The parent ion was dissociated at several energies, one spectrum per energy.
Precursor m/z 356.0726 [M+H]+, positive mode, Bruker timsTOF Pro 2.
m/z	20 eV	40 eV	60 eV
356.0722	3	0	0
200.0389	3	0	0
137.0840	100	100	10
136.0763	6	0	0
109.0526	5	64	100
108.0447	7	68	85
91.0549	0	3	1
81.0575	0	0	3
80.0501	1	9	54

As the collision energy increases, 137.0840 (C8H11NO+) gives way to 109.0526 (C6H7NO+) as the dominant ion.
- Fragmentation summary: 137.0840 C8H11NO+; 109.0526 C6H7NO+; 108.0447 C6H6NO+; 80.0501 C5H6N+
- what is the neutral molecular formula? C16H18ClNO4S
- Structure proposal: CCOc1ccccc1NS(=O)(=O)c1cc(Cl)ccc1OCC
- Identify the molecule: 5-chloro-2-ethoxy-N-(2-ethoxyphenyl)benzene-1-sulfonamide
